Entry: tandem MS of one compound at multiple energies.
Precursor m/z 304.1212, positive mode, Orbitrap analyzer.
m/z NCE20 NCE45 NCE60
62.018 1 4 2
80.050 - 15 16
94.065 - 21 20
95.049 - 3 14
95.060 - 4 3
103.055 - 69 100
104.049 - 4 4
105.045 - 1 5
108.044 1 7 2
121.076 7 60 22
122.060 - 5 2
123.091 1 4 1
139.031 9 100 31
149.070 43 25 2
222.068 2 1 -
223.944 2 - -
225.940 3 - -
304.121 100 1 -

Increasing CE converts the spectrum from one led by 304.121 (C16H19ClN3O+) to one led by 103.055 (C8H7+).
What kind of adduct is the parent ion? [M+H]+. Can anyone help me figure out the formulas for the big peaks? 149.070 C8H9N2O+, 139.031 C8H8Cl+, 121.076 C7H9N2+, 103.055 C8H7+, 95.049 C6H7O+, 94.065 C6H8N+, 80.050 C5H6N+. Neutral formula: C16H18ClN3O. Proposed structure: Cn1cc(C2CC2C(=O)NCCc2ccc(Cl)cc2)cn1.
